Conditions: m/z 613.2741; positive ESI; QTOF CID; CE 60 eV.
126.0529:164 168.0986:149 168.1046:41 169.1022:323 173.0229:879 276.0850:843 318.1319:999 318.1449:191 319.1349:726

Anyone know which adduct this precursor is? [2M+Na]+. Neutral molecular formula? C15H21NO5. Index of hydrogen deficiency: 6. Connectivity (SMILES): COc1ccc(O)c(C(=O)NCC(C)C(=O)OC(C)C)c1. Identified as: propan-2-yl 3-[(2-hydroxy-5-methoxyphenyl)formamido]-2-methylpropanoate.
